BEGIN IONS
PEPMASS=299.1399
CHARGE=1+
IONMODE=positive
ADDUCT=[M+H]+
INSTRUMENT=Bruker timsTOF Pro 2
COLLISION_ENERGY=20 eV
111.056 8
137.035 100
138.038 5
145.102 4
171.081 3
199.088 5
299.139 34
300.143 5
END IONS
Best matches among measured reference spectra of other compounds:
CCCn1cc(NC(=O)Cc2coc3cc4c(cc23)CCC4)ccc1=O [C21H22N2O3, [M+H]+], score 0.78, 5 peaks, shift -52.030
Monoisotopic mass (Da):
298.1317
Formula:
C17H18N2O3
How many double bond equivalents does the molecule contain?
10
Suggested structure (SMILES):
O=C(Nc1ncccc1O)C1CCCOC1c1ccccc1
